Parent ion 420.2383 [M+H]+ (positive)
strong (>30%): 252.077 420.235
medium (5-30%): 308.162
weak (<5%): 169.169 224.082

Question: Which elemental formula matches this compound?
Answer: C24H29N5O2
Question: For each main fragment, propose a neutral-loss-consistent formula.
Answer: 252.077 C14H10N3O2+, 224.082 C13H10N3O+
Question: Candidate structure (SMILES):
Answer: O=C(Cn1cccc1-c1nnc(-c2ccccc2)o1)N1CCN(C2CCCCC2)CC1
Question: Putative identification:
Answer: 1-(4-CYCLOHEXYLPIPERAZIN-1-YL)-2-[2-(5-PHENYL-1,3,4-OXADIAZOL-2-YL)-1H-PYRROL-1-YL]ETHAN-1-ONE
Question: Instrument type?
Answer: Orbitrap ID-X
Question: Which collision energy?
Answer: NCE 20
